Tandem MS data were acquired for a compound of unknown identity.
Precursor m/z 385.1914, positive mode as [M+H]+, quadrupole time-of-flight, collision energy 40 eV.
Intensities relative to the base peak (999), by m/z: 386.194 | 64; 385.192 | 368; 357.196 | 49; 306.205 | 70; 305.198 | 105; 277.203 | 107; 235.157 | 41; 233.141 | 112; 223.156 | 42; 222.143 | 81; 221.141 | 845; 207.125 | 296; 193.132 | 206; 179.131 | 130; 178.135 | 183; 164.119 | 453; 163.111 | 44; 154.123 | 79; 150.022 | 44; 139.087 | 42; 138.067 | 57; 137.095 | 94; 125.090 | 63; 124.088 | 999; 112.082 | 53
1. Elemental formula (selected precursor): C17H29N4O4S+
2. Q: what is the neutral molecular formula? C17H28N4O4S
3. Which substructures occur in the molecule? lactam, sulfonamide, pyrazole
4. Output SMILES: Cc1cc(N2CCCC(N(CCOCC3CC3)S(C)(=O)=O)C2=O)n(C)n1
5. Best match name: N-[2-(cyclopropylmethoxy)ethyl]-N-[1-(1,3-dimethyl-1H-pyrazol-5-yl)-2-oxopiperidin-3-yl]methanesulfonamide
